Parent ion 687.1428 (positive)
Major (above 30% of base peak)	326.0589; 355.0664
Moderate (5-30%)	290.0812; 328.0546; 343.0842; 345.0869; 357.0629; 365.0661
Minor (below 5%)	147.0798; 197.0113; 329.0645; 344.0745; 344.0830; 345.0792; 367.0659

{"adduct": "[2M+Na]+", "formula": "C15H16N4OS2", "fragments": "328.0546 C14H15N3NaOS2+", "smiles": "Cc1cc(CSc2nc(N)c3c4c(sc3n2)CCCC4)no1", "instrument": "Bruker timsTOF Pro 2", "collision_energy": "40 eV", "ccs": "242.9"}
